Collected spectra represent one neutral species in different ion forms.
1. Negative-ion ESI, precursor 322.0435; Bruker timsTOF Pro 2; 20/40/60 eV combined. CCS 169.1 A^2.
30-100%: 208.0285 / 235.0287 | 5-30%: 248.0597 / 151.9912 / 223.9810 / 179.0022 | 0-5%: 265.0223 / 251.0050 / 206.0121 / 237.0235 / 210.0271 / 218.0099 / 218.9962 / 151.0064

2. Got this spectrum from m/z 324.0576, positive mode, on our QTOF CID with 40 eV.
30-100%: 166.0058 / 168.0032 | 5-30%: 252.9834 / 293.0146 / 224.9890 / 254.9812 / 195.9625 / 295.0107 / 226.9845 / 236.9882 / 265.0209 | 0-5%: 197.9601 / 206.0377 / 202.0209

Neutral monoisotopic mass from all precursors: 323.0508 from 322.0435 as [M-H]-, 323.0503 from 324.0576 as [M+H]+.
Empirical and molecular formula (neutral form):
C14H14ClN3O2S
Formula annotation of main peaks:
from the [M+H]+ precursor, 293.0146 C13H10ClN2O2S+; 252.9834 C10H6ClN2O2S+; 236.9882 C10H6ClN2OS+; 224.9890 C9H6ClN2OS+; 195.9625 C8H3ClNOS+
Enter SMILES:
CNC(=O)CSc1nc2ccc(Cl)cc2c(=O)n1CC=C
